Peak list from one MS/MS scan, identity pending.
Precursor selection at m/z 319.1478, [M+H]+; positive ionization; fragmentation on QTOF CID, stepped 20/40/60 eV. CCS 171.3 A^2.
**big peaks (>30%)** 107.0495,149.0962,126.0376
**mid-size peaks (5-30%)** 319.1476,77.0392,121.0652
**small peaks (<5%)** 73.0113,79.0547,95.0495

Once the [M+H]+ adduct is accounted for, M = 319.1478 - 1.0073 = 318.1405 Da.
Of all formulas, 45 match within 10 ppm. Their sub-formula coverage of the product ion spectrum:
C17H22N2O2S +1.0 ppm, 100%
C14H23FN2O3S -2.6 ppm, 100%
C15H27O3PS -4.2 ppm, 77%
C16H27ClO2S -4.7 ppm, 77%
C10H19FN8OS +5.9 ppm, 100%
Parsimony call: C17H22N2O2S (+1.0 ppm, RDBE 8) beats C14H23FN2O3S, which covers the fragments equally but needs more heteroatom kinds.
Top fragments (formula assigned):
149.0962 C10H13O+, loss of C7H10N2OS
126.0376 C6H8NS+, loss of C11H15NO2
107.0495 C7H7O+, loss of C10H16N2OS; hydroxybenzyl
77.0392 C6H5+, loss of C11H18N2O2S; phenyl
Annotated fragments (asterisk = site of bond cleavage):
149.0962 *C(C)(C)Cc1ccc(O)cc1
126.0376 *C(C)c1ncc(C)s1
107.0495 *Cc1ccc(O)cc1
77.0392 *c1ccc(*)cc1
The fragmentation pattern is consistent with c1cc(O)ccc1CC(C)(C)C(=O)NC(C)c1ncc(C)s1, formula C17H22N2O2S.
